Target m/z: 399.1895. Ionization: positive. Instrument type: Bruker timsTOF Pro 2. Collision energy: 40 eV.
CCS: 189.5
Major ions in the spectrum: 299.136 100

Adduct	[M+Na]+
Neutral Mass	376.1998
Formula	C20H28N2O5
Smiles	CC(C)(C)OC(=O)NCCC(=O)N1CCCC1c1ccc2c(c1)OCCO2
Name	tert-butyl N-{3-[2-(2,3-dihydro-1,4-benzodioxin-6-yl)pyrrolidin-1-yl]-3-oxopropyl}carbamate
